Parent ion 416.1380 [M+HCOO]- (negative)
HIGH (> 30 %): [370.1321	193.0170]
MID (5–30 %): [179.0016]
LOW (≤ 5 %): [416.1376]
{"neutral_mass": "371.1401", "candidate_formulas": "C20H22ClN3O2 (-0.7 ppm), C13H21F4N5OS (-1.3 ppm), C12H19FN9O2P (+3.9 ppm), C20H21NO6 (+7.8 ppm), C16H26N3O3PS (-9.3 ppm); 78 CHNOPSFCl formulas within 10 ppm", "formula": "C20H22ClN3O2", "precursor_ion": "C21H23ClN3O4-", "fragments": "370.1321 C20H21ClN3O2-, 193.0170 C9H6ClN2O-, 179.0016 C8H4ClN2O-", "smiles": "O=C(Cn1cnc2ccc(Cl)cc2c1=O)NC12CC3CC(CC(C3)C1)C2", "instrument": "Bruker timsTOF Pro 2", "collision_energy": "stepped 20/40/60 eV", "ccs": "204.6"}
